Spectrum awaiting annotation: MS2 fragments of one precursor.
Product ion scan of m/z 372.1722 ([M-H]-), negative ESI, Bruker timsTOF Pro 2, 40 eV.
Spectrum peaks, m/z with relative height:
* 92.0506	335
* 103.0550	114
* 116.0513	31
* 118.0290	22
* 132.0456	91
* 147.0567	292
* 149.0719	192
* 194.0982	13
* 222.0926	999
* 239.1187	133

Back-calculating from [M-H]-, 372.1722 + 1.0073 yields a neutral mass of 373.1795 Da.
Formula: C23H23N3O2, +1.2 ppm, RDBE 14 (one of 69 candidates at 10 ppm).
Major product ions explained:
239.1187 C15H15N2O-, loss of C8H7NO
222.0926 C15H12NO-, loss of C8H10N2O
149.0719 C8H9N2O-, loss of C15H13NO
147.0567 C8H7N2O-, loss of C15H15NO
92.0506 C6H6N-, loss of C17H16N2O2
Each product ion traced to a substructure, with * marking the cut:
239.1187 *NC(Cc1ccccc1)C(=O)Nc1ccccc1
222.0926 *C(Cc1ccccc1)C(=O)Nc1ccccc1
149.0719 *NC(=O)CCc1ccccn1
147.0567 *NC(=O)CCc1ccccn1
The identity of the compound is O=C(CCc1ccccn1)NC(Cc1ccccc1)C(=O)Nc1ccccc1, formula C23H23N3O2.
